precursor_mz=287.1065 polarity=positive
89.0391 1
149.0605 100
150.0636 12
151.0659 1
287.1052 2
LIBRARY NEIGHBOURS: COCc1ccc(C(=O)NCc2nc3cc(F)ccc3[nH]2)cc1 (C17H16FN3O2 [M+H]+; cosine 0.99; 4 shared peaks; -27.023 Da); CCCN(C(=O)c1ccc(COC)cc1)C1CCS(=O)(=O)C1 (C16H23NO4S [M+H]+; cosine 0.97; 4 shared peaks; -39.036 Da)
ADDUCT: [M+H]+
FORMULA: C12H18N2O4S
SMILES: COCc1ccc(C(=O)NCCNS(C)(=O)=O)cc1
NAME: N-(2-methanesulfonamidoethyl)-4-(methoxymethyl)benzamide
INSTRUMENT: Bruker timsTOF Pro 2
COLLISION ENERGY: 20 eV
CCS: 166.6
